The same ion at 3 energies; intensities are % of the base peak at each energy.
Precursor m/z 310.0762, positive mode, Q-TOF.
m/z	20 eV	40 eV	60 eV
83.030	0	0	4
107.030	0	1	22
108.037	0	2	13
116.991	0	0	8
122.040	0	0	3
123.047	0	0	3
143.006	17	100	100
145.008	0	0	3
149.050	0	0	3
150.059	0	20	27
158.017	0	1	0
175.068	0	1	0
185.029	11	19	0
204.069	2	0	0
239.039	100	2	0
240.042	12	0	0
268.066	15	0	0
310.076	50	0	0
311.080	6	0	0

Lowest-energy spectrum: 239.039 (C11H9ClFN2O+) on top. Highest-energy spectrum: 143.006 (C7H5ClF+) on top.
1. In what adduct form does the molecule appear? [M+H]+
2. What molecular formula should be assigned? C14H13ClFN3O2
3. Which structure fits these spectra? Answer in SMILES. CC(=O)N1CC(c2nc(Cc3cccc(Cl)c3F)no2)C1
